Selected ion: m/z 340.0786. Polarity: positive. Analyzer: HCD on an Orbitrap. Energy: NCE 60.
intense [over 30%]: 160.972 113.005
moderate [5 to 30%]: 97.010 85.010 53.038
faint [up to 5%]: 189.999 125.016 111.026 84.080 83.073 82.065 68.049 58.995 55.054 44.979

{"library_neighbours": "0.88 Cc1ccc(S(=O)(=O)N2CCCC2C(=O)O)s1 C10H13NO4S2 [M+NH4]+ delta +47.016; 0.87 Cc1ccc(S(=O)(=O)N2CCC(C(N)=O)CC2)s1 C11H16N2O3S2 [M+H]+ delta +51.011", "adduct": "[M+H]+", "formula": "C14H17N3O3S2", "precursor_ion": "C14H18N3O3S2+", "fragments": "160.972 C5H5O2S2+, 97.010 C5H5S+, 85.010 C4H5S+", "rdbe": "8", "smiles": "c1cc(S(=O)(=O)N2CCCC(Oc3ncccn3)C2)sc1C"}
